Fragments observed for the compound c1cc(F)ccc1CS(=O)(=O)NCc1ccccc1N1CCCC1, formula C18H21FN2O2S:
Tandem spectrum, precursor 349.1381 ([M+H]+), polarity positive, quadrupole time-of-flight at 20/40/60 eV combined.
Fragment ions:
# LARGE
160.1126 [C11H14N+]
# MEDIUM
91.0546 [C7H7+], 109.0451 [C7H6F+], 118.0654 [C8H8N+], 349.1385 [C18H22FN2O2S+]
# SMALL
117.0577 [C8H7N+], 130.0655 [C9H8N+], 158.0968 [C11H12N+]
